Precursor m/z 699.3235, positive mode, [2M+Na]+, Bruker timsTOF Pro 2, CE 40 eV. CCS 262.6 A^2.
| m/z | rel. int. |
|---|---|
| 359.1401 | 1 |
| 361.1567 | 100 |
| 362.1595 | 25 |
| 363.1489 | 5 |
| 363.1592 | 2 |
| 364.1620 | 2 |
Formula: C17H26N2O3S
